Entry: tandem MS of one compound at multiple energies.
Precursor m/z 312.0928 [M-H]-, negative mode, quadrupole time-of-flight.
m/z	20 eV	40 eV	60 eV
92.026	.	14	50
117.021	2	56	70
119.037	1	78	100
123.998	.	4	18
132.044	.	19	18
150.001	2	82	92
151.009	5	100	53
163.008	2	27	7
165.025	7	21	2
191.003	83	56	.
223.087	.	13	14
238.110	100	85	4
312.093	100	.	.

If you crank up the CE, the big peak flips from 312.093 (C15H14N5OS-) to 119.037 (C5H3N4-).
1. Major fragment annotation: 191.003 C7H3N4OS-, 165.025 C6H5N4S-, 163.008 C6H3N4S-, 151.009 C5H3N4S-, 132.044 C8H6NO-, 119.037 C5H3N4-, 117.021 C5HN4-
2. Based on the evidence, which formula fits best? C15H15N5OS
3. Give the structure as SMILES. CCc1cccc(NC(=O)CSc2ncnc3nc[nH]c23)c1
